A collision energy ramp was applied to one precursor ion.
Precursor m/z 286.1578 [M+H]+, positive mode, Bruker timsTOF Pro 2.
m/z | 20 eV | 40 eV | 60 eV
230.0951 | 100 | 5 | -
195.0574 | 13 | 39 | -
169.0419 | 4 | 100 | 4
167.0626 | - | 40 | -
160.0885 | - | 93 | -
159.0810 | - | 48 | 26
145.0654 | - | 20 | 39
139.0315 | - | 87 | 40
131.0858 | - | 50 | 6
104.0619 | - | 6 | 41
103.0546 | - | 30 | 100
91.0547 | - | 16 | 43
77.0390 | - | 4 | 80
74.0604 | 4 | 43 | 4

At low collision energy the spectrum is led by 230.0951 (C11H17ClNO2+); at high energy, 103.0546 (C8H7+) takes over.
FORMULA: C15H24ClNO2
SMILES: CC(C)(C)NCC(O)COc1cc(C)c(Cl)c(C)c1
